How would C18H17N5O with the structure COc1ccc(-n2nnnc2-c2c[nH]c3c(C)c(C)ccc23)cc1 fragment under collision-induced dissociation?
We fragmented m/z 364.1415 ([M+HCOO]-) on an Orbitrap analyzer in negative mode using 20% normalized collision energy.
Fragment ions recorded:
318.137 / 100%
290.131 / 56%
42.010 / 8%
